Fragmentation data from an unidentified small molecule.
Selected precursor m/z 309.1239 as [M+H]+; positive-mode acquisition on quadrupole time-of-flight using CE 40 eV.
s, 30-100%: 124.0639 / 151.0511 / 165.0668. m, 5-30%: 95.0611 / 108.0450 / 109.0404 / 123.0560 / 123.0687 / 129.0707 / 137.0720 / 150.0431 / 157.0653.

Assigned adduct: [M+H]+. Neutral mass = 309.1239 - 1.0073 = 308.1166 Da.
44 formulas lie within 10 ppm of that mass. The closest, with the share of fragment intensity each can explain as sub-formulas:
C18H16N2O3 +1.7 ppm, 100%
C15H17FN2O4 -2.0 ppm, 100%
C8H14F2N8O3 +3.0 ppm, 100%
Rather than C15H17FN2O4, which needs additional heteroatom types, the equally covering C18H16N2O3 is selected (+1.7 ppm, RDBE 12).
What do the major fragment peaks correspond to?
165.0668 C8H9N2O2+, loss of C10H8O
157.0653 C11H9O+, loss of C7H8N2O2
151.0511 C7H7N2O2+, loss of C11H10O
150.0431 C7H6N2O2+, loss of C11H11O
124.0639 C6H8N2O+, loss of C12H9O2
123.0560 C6H7N2O+, loss of C12H10O2
109.0404 C5H5N2O+, loss of C13H12O2
108.0450 C6H6NO+, loss of C12H11NO2
95.0611 C5H7N2+, loss of C13H10O3
Pieces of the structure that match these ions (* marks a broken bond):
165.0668 *CC(=O)Nc1ccc(OC)nc1
157.0653 *COc1cccc2ccccc12
151.0511 *C(=O)Nc1ccc(OC)nc1
150.0431 *C(=O)Nc1ccc(OC)nc1
So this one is N-(6-methoxypyridin-3-yl)-2-(naphthalen-1-yloxy)acetamide, C18H16N2O3, with SMILES COc1ccc(NC(=O)COc2cccc3ccccc23)cn1.
